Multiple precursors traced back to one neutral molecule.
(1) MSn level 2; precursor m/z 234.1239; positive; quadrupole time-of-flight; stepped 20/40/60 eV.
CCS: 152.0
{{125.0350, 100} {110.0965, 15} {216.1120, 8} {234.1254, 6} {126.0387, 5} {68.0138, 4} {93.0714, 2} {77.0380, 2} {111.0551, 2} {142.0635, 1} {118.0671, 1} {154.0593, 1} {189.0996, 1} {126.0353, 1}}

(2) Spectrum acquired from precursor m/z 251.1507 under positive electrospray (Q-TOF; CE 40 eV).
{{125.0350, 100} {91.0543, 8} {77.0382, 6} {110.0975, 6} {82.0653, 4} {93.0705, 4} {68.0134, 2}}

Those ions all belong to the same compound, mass 250.1432 from 234.1239 as [M+H-NH3]+; 250.1434 from 251.1507 as [M+H]+.
- Elemental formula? C12H18N4O2
- Which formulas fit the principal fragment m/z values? from the [M+H-NH3]+ precursor, 216.1120 C12H14N3O+; 125.0350 C5H5N2O2+; 110.0965 C7H12N+; 68.0138 C3H2NO+
- Write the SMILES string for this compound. Cn1nc(C(=O)NC2CC(N)C23CCC3)cc1O
- Chemical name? N-{3-aminospiro[3.3]heptan-1-yl}-5-hydroxy-1-methyl-1H-pyrazole-3-carboxamide
